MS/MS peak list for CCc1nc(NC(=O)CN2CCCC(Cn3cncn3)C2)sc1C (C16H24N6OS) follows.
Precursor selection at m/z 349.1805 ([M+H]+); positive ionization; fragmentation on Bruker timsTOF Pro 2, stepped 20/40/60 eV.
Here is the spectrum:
110.097 12 C7H12N+
136.088 11 C7H10N3+
143.064 3 C6H11N2S+
179.130 100 C9H15N4+
349.181 55 C16H25N6OS+
